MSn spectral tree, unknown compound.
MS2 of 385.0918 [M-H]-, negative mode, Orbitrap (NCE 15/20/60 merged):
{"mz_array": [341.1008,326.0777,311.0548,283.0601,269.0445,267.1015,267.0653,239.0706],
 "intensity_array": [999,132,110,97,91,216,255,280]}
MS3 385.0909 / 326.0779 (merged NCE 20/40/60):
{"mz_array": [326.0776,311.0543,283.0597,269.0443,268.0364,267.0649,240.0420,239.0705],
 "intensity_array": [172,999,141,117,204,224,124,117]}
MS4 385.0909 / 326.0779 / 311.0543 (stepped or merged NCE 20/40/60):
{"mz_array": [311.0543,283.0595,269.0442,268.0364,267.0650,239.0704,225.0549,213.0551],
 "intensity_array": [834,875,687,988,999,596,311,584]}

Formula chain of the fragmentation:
C20H17O8-, minus C2H3O2 gives C18H14O6-, minus CH3 gives C17H11O6-
Elemental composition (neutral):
C20H18O8
Inferred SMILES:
c1c(OC)c(C2=CC(=O)OC2CC(=O)O)c(O)c(OC)c1-c1ccc(O)cc1
What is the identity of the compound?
Terphenolide
